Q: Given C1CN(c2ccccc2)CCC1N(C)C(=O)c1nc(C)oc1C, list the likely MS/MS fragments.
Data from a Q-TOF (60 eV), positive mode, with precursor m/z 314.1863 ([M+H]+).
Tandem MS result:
+++ (30-100%): 132.081, 106.066, 104.050, 77.039
++ (5-30%): 160.113, 144.081, 118.065, 91.054
